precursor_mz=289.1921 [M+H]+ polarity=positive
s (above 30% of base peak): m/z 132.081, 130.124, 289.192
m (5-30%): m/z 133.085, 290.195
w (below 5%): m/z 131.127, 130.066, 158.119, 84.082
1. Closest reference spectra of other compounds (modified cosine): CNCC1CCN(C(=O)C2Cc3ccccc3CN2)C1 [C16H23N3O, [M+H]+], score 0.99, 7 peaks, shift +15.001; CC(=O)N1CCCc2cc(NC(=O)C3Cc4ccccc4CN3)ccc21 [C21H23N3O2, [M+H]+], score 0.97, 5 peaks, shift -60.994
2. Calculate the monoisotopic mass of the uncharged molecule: 288.1838
3. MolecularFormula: C17H24N2O2
4. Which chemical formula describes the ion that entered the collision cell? C17H25N2O2+
5. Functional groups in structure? amide, secondary amine, benzene ring, pyrrolidine
6. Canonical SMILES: N1(C(=O)C2Cc3ccccc3CN2)CCC(COCC)C1
7. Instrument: Bruker timsTOF Pro 2
8. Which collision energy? 20 eV
